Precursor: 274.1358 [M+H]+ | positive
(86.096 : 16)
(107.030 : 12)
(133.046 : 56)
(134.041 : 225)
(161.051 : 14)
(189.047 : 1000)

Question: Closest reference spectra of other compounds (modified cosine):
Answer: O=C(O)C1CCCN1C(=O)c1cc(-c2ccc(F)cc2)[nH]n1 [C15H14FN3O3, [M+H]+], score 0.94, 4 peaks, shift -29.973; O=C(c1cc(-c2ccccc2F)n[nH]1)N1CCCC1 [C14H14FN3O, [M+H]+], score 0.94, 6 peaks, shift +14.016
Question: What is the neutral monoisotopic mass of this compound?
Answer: 273.1277
Question: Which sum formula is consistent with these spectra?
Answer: C15H16FN3O
Question: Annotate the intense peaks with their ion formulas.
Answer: 189.047 C10H6FN2O+
Question: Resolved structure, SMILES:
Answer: CC1(C)CN(C(=O)c2cc(-c3ccccc3F)n[nH]2)C1
Question: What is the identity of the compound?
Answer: 5-(3,3-dimethylazetidine-1-carbonyl)-3-(2-fluorophenyl)-1H-pyrazole
Question: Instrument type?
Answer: Bruker timsTOF Pro 2
Question: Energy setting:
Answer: 40 eV
Question: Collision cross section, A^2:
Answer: 162.6
